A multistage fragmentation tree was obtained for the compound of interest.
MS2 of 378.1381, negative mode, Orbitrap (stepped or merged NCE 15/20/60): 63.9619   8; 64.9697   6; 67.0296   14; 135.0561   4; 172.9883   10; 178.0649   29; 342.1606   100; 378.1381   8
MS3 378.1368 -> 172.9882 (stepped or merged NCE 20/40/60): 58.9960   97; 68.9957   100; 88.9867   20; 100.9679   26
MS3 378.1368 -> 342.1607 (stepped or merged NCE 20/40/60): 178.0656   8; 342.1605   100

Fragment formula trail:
C14H25ClN5O3S- -(ClH)-> C14H24N5O3S-
{"adduct": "[M+Cl]-", "formula": "C14H25N5O3S", "smiles": "CN1CCN(S(=O)(=O)NC2CC(Cn3cccn3)CC2O)CC1"}
